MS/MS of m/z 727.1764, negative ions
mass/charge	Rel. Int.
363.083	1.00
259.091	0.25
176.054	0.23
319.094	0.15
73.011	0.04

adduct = [2M-H]-
neutral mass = 364.0915
formula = C17H20N2O3S2
precursor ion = C34H39N4O6S4-
rdbe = 9
smiles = c1(C(=O)N2CCSCC2CC(=O)O)sc2nc(C)cc(C)c2c1C
instrument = Bruker timsTOF Pro 2
collision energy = stepped 20/40/60 eV
ccs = 248.3
